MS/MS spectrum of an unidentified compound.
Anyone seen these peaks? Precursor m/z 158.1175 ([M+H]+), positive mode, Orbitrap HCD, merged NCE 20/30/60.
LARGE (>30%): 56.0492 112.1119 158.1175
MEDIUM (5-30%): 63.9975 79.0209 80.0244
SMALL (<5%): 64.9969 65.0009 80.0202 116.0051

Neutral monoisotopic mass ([M+H]+): 158.1175 - 1.0073 = 157.1102 Da
Which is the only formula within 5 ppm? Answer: C8H15NO2 (-0.4 ppm, RDBE 2).
Fragments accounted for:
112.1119 C7H14N+, loss of formic acid (or H2O + CO) (CH2O2)
56.0492 C3H6N+, loss of C5H10O2
Record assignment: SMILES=CC1(C)CCNC(C(=O)O)C1; formula=C8H15NO2
